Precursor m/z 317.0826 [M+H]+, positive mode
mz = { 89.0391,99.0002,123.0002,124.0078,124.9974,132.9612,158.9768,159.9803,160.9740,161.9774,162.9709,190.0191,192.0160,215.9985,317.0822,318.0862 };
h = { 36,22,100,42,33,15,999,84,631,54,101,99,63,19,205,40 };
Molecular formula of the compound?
C14H18Cl2N2O2
Main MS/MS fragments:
190.0191 C8H10Cl2N+; 158.9768 C7H5Cl2+; 124.0078 C7H5Cl+; 123.0002 C7H4Cl+; 89.0391 C7H5+
Enter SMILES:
CN(Cc1cc(Cl)cc(Cl)c1)C(=O)NCC1CCOC1
Record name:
1-[(3,5-dichlorophenyl)methyl]-1-methyl-3-[(oxolan-3-yl)methyl]urea
Instrument:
Bruker timsTOF Pro 2
Energy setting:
20/40/60 eV combined
Collision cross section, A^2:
172.1
